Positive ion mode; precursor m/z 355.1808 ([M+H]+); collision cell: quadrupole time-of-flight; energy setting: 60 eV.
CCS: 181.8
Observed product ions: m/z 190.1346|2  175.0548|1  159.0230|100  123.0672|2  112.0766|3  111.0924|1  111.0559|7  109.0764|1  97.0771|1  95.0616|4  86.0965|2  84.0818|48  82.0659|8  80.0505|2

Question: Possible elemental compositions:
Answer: C24H22N2O (+0.9 ppm), C14H31N2O4PS (-2.0 ppm), C16H26N4O3S (+2.7 ppm), C15H28ClFN2O4 (+3.8 ppm), C16H23FN4O4 (+9.0 ppm); 49 CHNOPSFCl formulas within 10 ppm
Question: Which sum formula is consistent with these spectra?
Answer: C16H26N4O3S
Question: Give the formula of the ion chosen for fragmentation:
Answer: C16H27N4O3S+
Question: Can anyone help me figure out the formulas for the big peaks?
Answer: 112.0766 C6H10NO+, 95.0616 C5H7N2+, 84.0818 C5H10N+, 82.0659 C5H8N+
Question: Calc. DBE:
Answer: 6
Question: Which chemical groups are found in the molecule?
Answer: amide, sulfonamide, piperidine, pyrazole
Question: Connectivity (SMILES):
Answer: CCC1CCN1C(=O)C1CCCN(S(=O)(=O)c2c(C)n[nH]c2C)C1
